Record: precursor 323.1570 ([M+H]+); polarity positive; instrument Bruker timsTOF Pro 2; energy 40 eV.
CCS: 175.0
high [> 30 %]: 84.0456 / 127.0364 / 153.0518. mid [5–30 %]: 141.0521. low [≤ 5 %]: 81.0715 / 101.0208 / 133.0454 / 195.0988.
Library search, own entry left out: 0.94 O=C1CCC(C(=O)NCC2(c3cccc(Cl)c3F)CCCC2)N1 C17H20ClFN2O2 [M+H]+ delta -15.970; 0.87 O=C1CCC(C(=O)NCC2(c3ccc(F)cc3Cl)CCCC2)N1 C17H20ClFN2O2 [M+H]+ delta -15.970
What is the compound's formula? C17H20F2N2O2
Which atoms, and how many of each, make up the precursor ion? C17H21F2N2O2+
Assign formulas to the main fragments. 195.0988 C12H13F2+, 153.0518 C9H7F2+, 141.0521 C8H7F2+, 127.0364 C7H5F2+, 84.0456 C4H6NO+
Functional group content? amide, lactam, benzene ring, aryl fluoride
Inferred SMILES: O=C1CCC(C(=O)NCC2(c3c(F)cccc3F)CCCC2)N1
